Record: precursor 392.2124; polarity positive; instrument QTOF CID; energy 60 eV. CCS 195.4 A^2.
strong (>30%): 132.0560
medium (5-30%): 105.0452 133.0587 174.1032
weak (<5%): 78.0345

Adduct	[M+H]+
Formula	C19H29N5O2S
Smiles	CC(C)n1ncc2cc(CN3CCC(N4CCS(=O)(=O)CC4)CC3)cnc21
Name	4-(1-{[1-(propan-2-yl)-1H-pyrazolo[3,4-b]pyridin-5-yl]methyl}piperidin-4-yl)-1lambda6-thiomorpholine-1,1-dione
